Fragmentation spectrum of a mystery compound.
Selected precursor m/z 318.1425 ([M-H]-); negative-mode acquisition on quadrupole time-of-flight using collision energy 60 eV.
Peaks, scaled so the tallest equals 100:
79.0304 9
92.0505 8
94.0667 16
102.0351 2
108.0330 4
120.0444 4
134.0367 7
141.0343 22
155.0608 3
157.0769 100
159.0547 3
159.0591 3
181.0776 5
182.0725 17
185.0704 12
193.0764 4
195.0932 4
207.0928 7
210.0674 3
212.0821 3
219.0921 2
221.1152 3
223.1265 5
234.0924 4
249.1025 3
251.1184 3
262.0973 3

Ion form [M-H]-; neutral M computed as 318.1425 + 1.0073 = 319.1498.
The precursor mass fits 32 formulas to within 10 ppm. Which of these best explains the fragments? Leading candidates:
C17H19F2N3O +0.5 ppm, 96%
C9H18FN9O3 -5.9 ppm, 94%
C15H21N5OS +9.7 ppm, 96%
C15H21N5OS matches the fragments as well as C17H19F2N3O; still, the formula is C17H19F2N3O (+0.5 ppm, RDBE 9).
The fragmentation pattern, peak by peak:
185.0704 C11H9N2O-, loss of C6H9F2N
182.0725 C11H8N3-, loss of C6H10F2O
157.0769 C10H9N2-, loss of C7H9F2NO
94.0667 C6H8N-, loss of C11H10F2N2O
79.0304 C4H3N2-, loss of C13H15F2NO
Annotated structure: 4,4-difluoro-3-methyl-1-(4-methyl-3-phenyl-1H-pyrazole-5-carbonyl)piperidine (C17H19F2N3O), Cc1c(-c2ccccc2)n[nH]c1C(=O)N1CCC(F)(F)C(C)C1
